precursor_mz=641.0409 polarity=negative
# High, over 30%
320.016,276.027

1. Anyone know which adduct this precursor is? [2M-H]-
2. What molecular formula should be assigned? C12H13ClFNO4S
3. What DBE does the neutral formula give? 6
4. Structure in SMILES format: O=C(O)C1CCCN(S(=O)(=O)c2cc(F)cc(Cl)c2)C1
5. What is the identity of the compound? (3S)-1-(3-chloro-5-fluorobenzenesulfonyl)piperidine-3-carboxylic acid
6. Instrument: Bruker timsTOF Pro 2
7. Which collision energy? 40 eV
8. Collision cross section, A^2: 225.7
